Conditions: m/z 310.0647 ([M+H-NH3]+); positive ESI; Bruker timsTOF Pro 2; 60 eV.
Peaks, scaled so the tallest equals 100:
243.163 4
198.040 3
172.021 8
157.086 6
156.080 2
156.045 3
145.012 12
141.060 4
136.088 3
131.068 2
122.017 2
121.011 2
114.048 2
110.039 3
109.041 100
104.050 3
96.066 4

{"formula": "C16H14N4O2S", "name": "N-(3-carbamoyl-5-phenylthiophen-2-yl)-1-methyl-1H-pyrazole-5-carboxamide", "smiles": "Cn1nccc1C(=O)Nc1sc(-c2ccccc2)cc1C(N)=O"}
